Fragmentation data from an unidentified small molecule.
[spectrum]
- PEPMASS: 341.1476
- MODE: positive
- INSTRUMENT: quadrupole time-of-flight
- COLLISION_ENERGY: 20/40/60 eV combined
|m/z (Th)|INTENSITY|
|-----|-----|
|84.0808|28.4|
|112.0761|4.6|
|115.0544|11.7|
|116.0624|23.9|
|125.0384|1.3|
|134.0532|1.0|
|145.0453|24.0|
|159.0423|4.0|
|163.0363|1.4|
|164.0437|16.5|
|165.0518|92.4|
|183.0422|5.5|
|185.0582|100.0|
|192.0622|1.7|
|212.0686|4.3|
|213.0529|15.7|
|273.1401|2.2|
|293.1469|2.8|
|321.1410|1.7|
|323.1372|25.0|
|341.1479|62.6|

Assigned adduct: [M+H]+. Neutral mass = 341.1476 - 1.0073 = 340.1403 Da.
Formula: C17H19F3N2O2, +1.4 ppm, RDBE 8 (one of 63 candidates at 10 ppm).
Interpretation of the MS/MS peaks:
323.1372 C17H18F3N2O+, loss of water (H2O)
213.0529 C11H8F3O+, loss of C6H12N2O
185.0582 C10H8F3+, loss of C7H12N2O2
164.0437 C10H6F2+, loss of C7H14FN2O2
145.0453 C10H6F+, loss of C7H14F2N2O2
116.0624 C9H8+, loss of C8H12F3N2O2
84.0808 C5H10N+, loss of C12H10F3NO2
Proposed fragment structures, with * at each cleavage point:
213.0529 *C(=O)C1(c2cccc(C(F)(F)F)c2)CC1
185.0582 *C1(c2cccc(C(F)(F)F)c2)CC1
116.0624 *c1cccc(C2(*)CC2)c1
Answer: C17H19F3N2O2, C1CC1(C(=O)NC1CCCCNC1=O)c1cccc(C(F)(F)F)c1
